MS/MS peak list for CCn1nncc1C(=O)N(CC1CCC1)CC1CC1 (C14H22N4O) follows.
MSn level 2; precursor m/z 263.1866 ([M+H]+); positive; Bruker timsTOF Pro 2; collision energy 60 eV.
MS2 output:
masses: [106.065, 96.020, 85.040, 82.052, 80.050, 77.039, 70.040]
heights: [20, 28, 23, 25, 100, 77, 32]
annotation: ["C7H8N+", "C3H2N3O+", null, null, "C5H6N+", "C6H5+", "C2H4N3+"]
